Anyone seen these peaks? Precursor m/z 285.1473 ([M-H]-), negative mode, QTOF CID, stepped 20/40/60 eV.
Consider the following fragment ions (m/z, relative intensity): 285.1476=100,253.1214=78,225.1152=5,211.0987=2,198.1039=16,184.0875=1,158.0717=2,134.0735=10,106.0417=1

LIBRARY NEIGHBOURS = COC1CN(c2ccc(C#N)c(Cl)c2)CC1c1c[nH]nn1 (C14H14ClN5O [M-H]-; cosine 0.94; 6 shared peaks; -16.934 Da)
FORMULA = C14H18N6O
SMILES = COC1CN(c2ccnc(C3CC3)n2)CC1c1c[nH]nn1
